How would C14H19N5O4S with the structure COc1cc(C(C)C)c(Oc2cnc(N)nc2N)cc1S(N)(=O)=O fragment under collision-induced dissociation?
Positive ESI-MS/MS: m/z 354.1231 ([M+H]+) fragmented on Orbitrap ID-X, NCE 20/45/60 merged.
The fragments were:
68.0367	6
79.0540	5
83.0476	5 = C3H5N3+
91.0540	6 = C7H7+
95.0489	3
97.0507	7 = C3H5N4+
105.0697	9
110.0585	54 = C4H6N4+
111.0663	31 = C4H7N4+
120.0568	4
125.0456	16 = C4H5N4O+
126.0535	3 = C4H6N4O+
148.0518	10
203.0927	22 = C10H11N4O+
215.0928	6 = C11H11N4O+
231.0878	5 = C11H11N4O2+
243.1240	15 = C13H15N4O+
245.1396	4 = C13H17N4O+
273.1347	6 = C14H17N4O2+
354.1226	100 = C14H20N5O4S+
